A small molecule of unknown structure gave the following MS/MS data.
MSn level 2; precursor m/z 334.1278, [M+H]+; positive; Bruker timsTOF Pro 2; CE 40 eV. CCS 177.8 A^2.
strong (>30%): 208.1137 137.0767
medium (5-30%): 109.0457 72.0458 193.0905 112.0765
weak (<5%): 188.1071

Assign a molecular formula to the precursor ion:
C18H21FNO2S+
Interpreted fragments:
208.1137 C12H15FNO+, 193.0905 C11H12FNO+, 137.0767 C9H10F+, 109.0457 C7H6F+, 72.0458 C3H6NO+
Assign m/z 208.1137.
C12H15FNO+
Motif-indicating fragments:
109.0457 = fluorobenzyl
Chemical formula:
C18H20FNO2S
How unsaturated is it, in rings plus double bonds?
9
Contained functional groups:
amide; benzene ring; aryl fluoride
Which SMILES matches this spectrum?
S(=O)(CCNC(=O)C(C)(C)c1ccc(F)cc1)c1ccccc1
